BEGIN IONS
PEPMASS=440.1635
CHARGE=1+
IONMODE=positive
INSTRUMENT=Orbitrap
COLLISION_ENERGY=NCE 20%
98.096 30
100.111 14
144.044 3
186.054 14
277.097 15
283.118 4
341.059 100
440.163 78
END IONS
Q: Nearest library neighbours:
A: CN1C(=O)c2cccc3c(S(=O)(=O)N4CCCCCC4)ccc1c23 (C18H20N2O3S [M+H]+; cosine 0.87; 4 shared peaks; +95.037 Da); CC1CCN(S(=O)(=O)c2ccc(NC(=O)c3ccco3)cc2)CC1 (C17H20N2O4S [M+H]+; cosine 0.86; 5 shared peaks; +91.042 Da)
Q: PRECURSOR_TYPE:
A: [M+H]+
Q: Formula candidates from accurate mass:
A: C23H25N3O4S (-0.8 ppm), C13H29ClF3N7S2 (-1.0 ppm), C16H25N9O2S2 (-2.4 ppm), C23H28ClF2NOS (+3.2 ppm), C28H22FNO3 (-4.9 ppm); 102 CHNOPSFCl formulas within 5 ppm
Q: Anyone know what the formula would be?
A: C23H25N3O4S
Q: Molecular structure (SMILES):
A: Cc1onc(-c2ccccc2)c1C(=O)Nc1ccc(S(=O)(=O)N2CCC(C)CC2)cc1
